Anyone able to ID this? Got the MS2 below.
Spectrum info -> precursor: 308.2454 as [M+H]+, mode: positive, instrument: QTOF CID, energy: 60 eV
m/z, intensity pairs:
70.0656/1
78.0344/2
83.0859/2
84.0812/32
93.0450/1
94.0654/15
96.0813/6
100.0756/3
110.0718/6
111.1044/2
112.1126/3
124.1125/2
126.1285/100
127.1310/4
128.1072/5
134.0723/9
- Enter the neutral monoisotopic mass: 307.2372
- Proposed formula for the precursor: C16H30N5O+
- Assigned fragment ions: 126.1285 C8H16N+, 94.0654 C6H8N+, 84.0812 C5H10N+
- State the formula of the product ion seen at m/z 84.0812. C5H10N+
- What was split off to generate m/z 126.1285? C8H14N4O
- Diagnostic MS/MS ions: 84.0812 = tetrahydropyridinium (piperidine type)
- Which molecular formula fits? C16H29N5O
- What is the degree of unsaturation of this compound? 5
- Moieties: methoxy; tertiary amine; piperidine; pyrrolidine
- Suggested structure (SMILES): Cc1n[nH]c(C2CC(OC)CN2CCN2CCC(C)CC2)n1
